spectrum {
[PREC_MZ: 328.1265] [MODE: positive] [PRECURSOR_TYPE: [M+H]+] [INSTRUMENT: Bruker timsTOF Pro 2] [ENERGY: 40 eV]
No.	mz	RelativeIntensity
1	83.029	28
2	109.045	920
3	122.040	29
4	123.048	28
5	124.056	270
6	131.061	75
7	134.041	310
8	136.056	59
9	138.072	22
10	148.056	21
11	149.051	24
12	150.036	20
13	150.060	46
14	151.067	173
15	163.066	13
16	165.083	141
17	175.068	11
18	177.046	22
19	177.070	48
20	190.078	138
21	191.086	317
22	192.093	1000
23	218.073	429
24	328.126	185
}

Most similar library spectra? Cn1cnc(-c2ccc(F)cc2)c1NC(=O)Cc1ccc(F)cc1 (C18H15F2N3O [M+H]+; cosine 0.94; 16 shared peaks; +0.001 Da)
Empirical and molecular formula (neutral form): C18H15F2N3O
Fragment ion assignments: 218.073 C11H9FN3O+; 192.093 C10H11FN3+; 109.045 C7H6F+
Any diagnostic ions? 109.045 = fluorobenzyl
What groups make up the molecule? amide, benzene ring, imidazole, aryl fluoride
Canonical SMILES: Cn1cnc(-c2ccc(F)cc2)c1NC(=O)Cc1cccc(F)c1
Best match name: 2-(3-fluorophenyl)-N-[4-(4-fluorophenyl)-1-methyl-1H-imidazol-5-yl]acetamide
